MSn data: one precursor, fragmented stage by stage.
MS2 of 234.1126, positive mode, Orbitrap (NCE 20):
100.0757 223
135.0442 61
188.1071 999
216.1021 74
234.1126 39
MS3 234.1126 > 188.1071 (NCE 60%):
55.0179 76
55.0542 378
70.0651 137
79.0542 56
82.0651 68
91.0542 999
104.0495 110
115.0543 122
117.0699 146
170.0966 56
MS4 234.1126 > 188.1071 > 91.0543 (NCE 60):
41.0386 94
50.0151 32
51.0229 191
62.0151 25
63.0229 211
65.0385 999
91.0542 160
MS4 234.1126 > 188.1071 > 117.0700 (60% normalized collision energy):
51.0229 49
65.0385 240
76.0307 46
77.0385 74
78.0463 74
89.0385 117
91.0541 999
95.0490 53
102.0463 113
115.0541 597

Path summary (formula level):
C13H16NO3+ -(CH2O2)-> C12H14NO+ -(C5H7NO)-> C7H7+
C13H16NO3+ -(CH2O2)-> C12H14NO+ -(C3H5NO)-> C9H9+
Ion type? [M+H]+. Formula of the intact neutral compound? C13H15NO3. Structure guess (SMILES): O=C(O)C(c1ccccc1)N1CCCCC1=O.
